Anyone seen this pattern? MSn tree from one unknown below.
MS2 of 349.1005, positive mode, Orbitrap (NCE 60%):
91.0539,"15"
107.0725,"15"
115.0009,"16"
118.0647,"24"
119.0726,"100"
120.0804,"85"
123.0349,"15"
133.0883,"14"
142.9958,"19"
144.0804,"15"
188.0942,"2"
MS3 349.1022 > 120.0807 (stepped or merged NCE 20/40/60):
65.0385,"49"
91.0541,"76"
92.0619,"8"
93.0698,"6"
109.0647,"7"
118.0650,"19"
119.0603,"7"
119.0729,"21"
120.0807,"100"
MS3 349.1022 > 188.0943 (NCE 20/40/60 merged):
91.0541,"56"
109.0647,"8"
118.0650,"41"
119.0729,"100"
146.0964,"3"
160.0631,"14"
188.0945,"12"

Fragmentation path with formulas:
C17H18FN2O3S+ -(C9H8FNO3S)-> C8H10N+
C17H18FN2O3S+ -(C6H6FO2S)-> C11H12N2O+
adduct: [M+H]+
formula: C17H17FN2O3S
smiles: c1cc(F)cc(S(=O)(=O)NC2CCN(c3ccc(C)cc3)C2=O)c1
name: 3-FLUORO-N-[1-(4-METHYLPHENYL)-2-OXOPYRROLIDIN-3-YL]BENZENE-1-SULFONAMIDE
